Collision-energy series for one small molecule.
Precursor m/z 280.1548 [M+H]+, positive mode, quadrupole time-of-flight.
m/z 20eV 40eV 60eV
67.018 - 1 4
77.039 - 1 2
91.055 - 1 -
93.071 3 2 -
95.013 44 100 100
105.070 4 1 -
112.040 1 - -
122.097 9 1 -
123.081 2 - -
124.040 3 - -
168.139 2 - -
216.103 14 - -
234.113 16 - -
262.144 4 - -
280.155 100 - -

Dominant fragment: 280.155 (C15H22NO4+) at low energy, 95.013 (C5H3O2+) at high energy.
formula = C15H21NO4
name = 3-ethoxy-7-(furan-3-carbonyl)-7-azaspiro[3.5]nonan-1-ol
smiles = CCOC1CC(O)C12CCN(C(=O)c1ccoc1)CC2
